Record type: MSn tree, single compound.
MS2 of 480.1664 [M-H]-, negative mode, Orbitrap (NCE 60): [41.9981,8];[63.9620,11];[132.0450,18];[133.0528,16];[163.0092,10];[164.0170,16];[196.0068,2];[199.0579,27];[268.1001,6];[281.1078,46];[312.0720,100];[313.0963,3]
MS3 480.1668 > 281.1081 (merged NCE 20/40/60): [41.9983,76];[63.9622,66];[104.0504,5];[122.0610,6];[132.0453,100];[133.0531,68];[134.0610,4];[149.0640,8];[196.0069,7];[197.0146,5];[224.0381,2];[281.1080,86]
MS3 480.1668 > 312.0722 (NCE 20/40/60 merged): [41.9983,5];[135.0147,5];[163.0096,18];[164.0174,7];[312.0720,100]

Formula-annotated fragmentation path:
C27H30NO3S2- -(C13H11S)-> C14H19NO3S-
C27H30NO3S2- -(C13H12)-> C14H18NO3S2-
Give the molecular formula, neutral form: C27H31NO3S2. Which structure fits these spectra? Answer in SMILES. CCCCCCS(=O)(=O)NC(=O)c1ccc(CSCc2ccc(-c3ccccc3)cc2)cc1.
